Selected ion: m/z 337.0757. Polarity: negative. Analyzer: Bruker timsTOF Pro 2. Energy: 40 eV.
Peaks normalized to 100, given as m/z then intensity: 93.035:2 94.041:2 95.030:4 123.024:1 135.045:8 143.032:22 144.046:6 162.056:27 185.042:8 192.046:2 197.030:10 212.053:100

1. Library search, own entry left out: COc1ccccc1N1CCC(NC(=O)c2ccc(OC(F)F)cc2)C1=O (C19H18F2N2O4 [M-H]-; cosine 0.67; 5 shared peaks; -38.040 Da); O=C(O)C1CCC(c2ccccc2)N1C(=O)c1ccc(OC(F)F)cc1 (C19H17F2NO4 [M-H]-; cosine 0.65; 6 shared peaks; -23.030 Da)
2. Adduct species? [M-H]-
3. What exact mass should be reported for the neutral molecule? 338.0827
4. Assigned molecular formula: C14H12F2N4O4
5. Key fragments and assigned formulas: 212.053 C10H8F2NO2-; 162.056 C9H8NO2-; 143.032 C7H5F2O-
6. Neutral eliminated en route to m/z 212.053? C4H3N3O2
7. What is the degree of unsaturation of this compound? 10
8. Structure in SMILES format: O=C(O)C1Cn2cnnc2CN1C(=O)c1cccc(OC(F)F)c1
9. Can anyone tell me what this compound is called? 7-[3-(difluoromethoxy)benzoyl]-5H,6H,7H,8H-[1,2,4]triazolo[4,3-a]pyrazine-6-carboxylic acid
